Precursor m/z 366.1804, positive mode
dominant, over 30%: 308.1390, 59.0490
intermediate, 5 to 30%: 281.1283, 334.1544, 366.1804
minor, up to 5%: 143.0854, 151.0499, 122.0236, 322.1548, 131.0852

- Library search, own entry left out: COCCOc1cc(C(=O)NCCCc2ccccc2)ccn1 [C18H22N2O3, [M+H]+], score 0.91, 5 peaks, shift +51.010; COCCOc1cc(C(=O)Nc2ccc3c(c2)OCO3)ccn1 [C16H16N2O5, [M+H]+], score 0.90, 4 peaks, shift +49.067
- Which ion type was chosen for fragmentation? [M+H]+
- Formula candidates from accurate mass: C11H21F2N9O3 (-1.1 ppm), C21H23N3O3 (-2.2 ppm), C19H22F3N3O (+4.5 ppm); 28 CHNOPSFCl formulas within 5 ppm
- What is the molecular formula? C21H23N3O3
- Peak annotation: 308.1390 C18H18N3O2+; 281.1283 C17H17N2O2+; 59.0490 C3H7O+
- Name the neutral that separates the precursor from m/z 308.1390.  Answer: C3H6O
- What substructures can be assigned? amide; methoxy; nitrile; benzene ring; pyridine; piperidine
- Output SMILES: COCCOc1cc(C(=O)N2CCC(C#N)(c3ccccc3)CC2)ccn1
- MS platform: Orbitrap ID-X
- Collision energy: NCE 30
